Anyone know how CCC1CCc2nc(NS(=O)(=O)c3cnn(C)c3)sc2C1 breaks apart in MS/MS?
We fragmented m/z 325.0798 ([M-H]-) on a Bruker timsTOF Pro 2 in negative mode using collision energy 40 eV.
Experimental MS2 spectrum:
- Abundant: 81.0459 / 145.0079 / 180.0730
- Less abundant: 124.0106
- Low abundance: 150.0259 / 151.0340 / 179.0648
Collision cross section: 179.8
